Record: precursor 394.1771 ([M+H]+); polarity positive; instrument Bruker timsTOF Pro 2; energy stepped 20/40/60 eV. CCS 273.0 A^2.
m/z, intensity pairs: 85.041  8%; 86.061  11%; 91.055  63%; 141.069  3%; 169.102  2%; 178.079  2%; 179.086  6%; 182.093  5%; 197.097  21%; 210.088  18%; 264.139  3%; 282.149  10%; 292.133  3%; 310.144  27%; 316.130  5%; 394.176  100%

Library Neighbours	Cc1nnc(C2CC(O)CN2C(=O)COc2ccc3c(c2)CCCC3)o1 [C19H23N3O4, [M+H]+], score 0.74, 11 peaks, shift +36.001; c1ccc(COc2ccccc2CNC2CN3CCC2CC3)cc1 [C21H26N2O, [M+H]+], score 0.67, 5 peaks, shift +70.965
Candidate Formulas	C15H29ClN5O3P (+0.4 ppm), C22H23N3O4 (+2.5 ppm), C14H24F5N3O4 (+2.9 ppm), C17H29FNO6P (-4.7 ppm), C17H29F2N3OS2 (-5.6 ppm); 97 CHNOPSFCl formulas within 10 ppm
Formula	C22H23N3O4
Precursor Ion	C22H24N3O4+
Smiles	c1cccc(Cc2ccccc2OCC(=O)N2CC(O)CC2c2nnc(C)o2)c1
